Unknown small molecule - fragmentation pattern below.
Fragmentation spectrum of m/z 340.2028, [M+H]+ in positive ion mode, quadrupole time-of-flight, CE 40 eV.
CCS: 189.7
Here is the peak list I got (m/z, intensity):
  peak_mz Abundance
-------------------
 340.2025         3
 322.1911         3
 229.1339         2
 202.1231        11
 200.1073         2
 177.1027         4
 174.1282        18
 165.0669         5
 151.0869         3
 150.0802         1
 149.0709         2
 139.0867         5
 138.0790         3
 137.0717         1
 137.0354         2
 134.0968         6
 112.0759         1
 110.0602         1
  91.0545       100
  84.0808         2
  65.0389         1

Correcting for [M+H]+, the parent compound comes out at 340.2028 - 1.0073 = 339.1955 Da.
A 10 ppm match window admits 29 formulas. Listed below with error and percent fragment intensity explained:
C17H26FN3O3 -0.9 ppm, 95%
C20H25N3O2 +2.5 ppm, 93%
C13H22FN9O +7.0 ppm, 95%
C17H29N3O2S -7.4 ppm, 91%
Parsimony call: C20H25N3O2 (+2.5 ppm, RDBE 10) beats C17H26FN3O3, which covers the fragments equally but needs more heteroatom kinds.
Annotated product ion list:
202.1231 C13H16NO+, loss of C7H10N2O
177.1027 C10H13N2O+, loss of C10H13NO
174.1282 C12H16N+, loss of C8H10N2O2
165.0669 C8H9N2O2+, loss of C12H17N
139.0867 C7H11N2O+, loss of C13H15NO
134.0968 C9H12N+, loss of C11H14N2O2
91.0545 C7H7+, loss of C13H19N3O2; benzyl/tropylium
Rough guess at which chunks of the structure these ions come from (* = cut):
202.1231 *C(=O)C1CCCN(Cc2ccccc2)C1
174.1282 *C1CCCN(Cc2ccccc2)C1
165.0669 *C(=O)Nc1ccc(=O)n(CC)c1
139.0867 *Nc1ccc(=O)n(CC)c1
This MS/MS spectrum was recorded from CCn1cc(NC(=O)C2CCCN(Cc3ccccc3)C2)ccc1=O, which has the formula C20H25N3O2.
